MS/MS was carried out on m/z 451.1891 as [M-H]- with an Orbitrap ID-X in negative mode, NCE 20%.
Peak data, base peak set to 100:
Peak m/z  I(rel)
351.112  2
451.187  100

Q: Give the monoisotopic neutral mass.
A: 452.1961
Q: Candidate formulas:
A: C26H24N6O2 (+0.7 ppm), C23H33FN2O2S2 (-0.8 ppm), C15H26F6N6O3 (-1.5 ppm), C21H38FO3PS2 (-4.5 ppm); 103 CHNOPSFCl formulas within 5 ppm
Q: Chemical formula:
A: C26H24N6O2
Q: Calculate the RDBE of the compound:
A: 18
Q: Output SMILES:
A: CC(C)NC(=O)COc1cccc(-c2nc(Nc3ccc4[nH]ncc4c3)c3ccccc3n2)c1
